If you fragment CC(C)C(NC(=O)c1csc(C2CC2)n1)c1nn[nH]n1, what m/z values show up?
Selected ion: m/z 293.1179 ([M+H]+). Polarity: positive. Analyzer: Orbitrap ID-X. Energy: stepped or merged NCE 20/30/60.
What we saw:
	56.9791/12
	80.0492/8
	84.9740/3
	97.0104/20
	124.0214/18
	125.0823/2
	142.0321/2
	151.0326/7
	152.0278/2
	169.0433/3
	170.0272/100
	205.0798/13
	223.0903/75
	293.1183/14
